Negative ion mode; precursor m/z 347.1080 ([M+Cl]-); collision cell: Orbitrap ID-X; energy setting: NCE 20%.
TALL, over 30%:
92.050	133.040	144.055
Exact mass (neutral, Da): 312.1386. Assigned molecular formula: C17H17FN4O. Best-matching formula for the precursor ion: C17H17ClFN4O-. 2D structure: Fc1ccc(OCCNc2nccn3nc(C4CC4)cc23)cc1.
